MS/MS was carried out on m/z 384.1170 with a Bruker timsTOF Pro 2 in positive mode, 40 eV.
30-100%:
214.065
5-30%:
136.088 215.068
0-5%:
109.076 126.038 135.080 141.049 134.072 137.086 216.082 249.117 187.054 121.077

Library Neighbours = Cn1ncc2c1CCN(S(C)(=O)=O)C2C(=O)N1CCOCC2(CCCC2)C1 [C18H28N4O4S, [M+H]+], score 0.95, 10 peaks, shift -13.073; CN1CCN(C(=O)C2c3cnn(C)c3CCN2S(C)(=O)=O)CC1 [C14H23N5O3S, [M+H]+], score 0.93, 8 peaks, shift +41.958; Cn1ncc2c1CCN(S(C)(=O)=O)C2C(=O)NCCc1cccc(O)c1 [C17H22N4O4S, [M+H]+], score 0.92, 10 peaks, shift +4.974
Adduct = [M+H]+
Neutral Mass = 383.1086
Formula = C15H21N5O3S2
Smiles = Cc1ncc(CCNC(=O)C2c3cnn(C)c3CCN2S(C)(=O)=O)s1
